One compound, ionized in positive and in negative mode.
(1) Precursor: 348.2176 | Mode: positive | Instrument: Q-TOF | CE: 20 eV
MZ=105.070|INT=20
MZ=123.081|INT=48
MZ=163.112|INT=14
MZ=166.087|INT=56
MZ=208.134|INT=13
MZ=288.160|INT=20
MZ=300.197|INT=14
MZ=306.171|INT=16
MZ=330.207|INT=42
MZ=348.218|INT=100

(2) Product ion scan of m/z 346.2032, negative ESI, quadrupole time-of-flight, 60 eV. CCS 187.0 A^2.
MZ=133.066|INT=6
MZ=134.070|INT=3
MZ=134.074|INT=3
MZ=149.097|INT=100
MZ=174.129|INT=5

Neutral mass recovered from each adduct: 347.2103 from 348.2176 as [M+H]+; 347.2105 from 346.2032 as [M-H]-.
Give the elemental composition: C20H29NO4. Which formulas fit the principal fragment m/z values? from the [M+H]+ precursor, 330.207 C20H28NO3+; 288.160 C17H22NO3+; 166.087 C9H12NO2+; 123.081 C8H11O+; 105.070 C8H9+. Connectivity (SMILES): O(CC(=O)NC1CC(O)C12CCOCC2)c1cc(C)ccc1C(C)C. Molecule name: N-[(1R,3R)-3-hydroxy-7-oxaspiro[3.5]nonan-1-yl]-2-[5-methyl-2-(propan-2-yl)phenoxy]acetamide.
